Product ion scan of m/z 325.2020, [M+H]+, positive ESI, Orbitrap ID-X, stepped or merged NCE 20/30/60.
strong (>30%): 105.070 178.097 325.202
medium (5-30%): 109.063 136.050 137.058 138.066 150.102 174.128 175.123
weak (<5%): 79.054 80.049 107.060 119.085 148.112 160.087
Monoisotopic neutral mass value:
324.1950
Q: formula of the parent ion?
C19H25N4O+
Annotate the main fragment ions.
178.097 C9H12N3O+, 175.123 C11H15N2+, 174.128 C12H16N+, 138.066 C6H8N3O+, 137.058 C6H7N3O+, 136.050 C6H6N3O+, 109.063 C5H7N3+, 105.070 C8H9+
Formula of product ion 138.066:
C6H8N3O+
Neutral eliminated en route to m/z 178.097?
C10H13N
From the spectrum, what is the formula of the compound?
C19H24N4O
Degree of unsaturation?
10
What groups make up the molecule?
tertiary amine, aniline nitrogen, benzene ring, piperazine
Proposed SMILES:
O=c1c(N2CCN(CCc3ccccc3)CC2)nccn1C1CC1
